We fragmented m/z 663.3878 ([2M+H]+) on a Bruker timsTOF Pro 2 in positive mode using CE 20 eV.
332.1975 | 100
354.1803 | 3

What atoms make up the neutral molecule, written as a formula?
C18H25N3O3
Formula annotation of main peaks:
332.1975 C18H26N3O3+
